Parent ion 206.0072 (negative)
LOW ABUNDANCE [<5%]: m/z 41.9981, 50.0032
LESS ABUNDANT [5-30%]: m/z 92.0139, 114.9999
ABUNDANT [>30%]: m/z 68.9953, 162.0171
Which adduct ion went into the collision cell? [M-H]-. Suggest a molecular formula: C7H4F3NO3. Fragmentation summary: 162.0171 C6H3F3NO-; 92.0139 C5H2NO-; 68.9953 CF3-. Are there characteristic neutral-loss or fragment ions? 41.9981 = cyanate. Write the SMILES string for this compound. O=C(O)c1ccc(C(F)(F)F)[nH]c1=O. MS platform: Orbitrap ID-X. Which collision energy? NCE 60%.
